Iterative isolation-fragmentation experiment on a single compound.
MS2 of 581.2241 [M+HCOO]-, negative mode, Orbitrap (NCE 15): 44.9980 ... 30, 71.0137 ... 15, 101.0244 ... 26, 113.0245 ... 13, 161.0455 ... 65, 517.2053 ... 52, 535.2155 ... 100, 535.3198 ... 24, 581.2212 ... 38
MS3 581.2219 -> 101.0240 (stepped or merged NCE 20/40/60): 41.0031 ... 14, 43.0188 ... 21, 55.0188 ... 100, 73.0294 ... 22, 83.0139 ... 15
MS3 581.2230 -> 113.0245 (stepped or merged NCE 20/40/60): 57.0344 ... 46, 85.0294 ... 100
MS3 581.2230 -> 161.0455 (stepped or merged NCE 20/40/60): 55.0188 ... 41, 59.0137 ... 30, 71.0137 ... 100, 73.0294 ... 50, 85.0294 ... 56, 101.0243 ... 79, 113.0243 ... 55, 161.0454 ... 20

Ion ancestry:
C28H37O13- -(C24H32O10)-> C4H5O3-
C28H37O13- -(C23H32O10)-> C5H5O3-
C28H37O13- -(C22H28O8)-> C6H9O5-
Q: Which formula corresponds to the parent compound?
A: C27H36O11
Q: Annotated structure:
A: COc1ccc(C2Oc3c(OC)cc(CCCO)cc3C2COC2OC(CO)C(O)C(O)C2O)cc1OC
Q: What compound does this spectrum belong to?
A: [2-(3,4-Dimethoxyphenyl)-5-(3-hydroxypropyl)-7-methoxy-2,3-dihydro-1-benzofuran-3-yl]methyl hexopyranoside
